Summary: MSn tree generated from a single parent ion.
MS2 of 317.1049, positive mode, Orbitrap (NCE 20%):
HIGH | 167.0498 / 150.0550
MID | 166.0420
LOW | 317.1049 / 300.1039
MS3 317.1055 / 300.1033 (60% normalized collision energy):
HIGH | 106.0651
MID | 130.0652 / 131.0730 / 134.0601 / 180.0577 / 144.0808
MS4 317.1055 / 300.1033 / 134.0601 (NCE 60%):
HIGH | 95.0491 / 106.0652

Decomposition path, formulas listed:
C17H18ClN2O2+, minus HO gives C17H17ClN2O+, minus C9H9ClN gives C8H8NO+
Which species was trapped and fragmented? [M+H]+. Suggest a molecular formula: C17H17ClN2O2. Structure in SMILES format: O=C(NO)c1ccc(CN2CCCc3cc(Cl)ccc32)cc1.
